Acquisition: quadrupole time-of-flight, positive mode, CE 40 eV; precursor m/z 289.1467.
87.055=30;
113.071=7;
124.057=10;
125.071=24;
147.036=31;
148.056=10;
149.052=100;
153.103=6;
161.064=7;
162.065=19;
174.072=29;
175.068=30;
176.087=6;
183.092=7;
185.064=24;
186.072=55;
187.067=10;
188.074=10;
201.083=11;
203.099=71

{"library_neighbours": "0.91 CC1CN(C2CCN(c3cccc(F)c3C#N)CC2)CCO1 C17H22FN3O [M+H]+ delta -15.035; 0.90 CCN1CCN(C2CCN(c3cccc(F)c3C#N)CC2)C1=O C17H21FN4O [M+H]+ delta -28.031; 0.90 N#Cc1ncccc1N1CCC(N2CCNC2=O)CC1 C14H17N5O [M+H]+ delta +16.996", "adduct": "[M+H]+", "formula": "C15H17FN4O", "precursor_ion": "C15H18FN4O+", "fragments": "203.099 C12H12FN2+; 186.072 C12H9FN+; 149.052 C8H6FN2+", "name": "2-fluoro-6-[4-(2-oxoimidazolidin-1-yl)piperidin-1-yl]benzonitrile", "smiles": "N#Cc1c(F)cccc1N1CCC(N2CCNC2=O)CC1"}
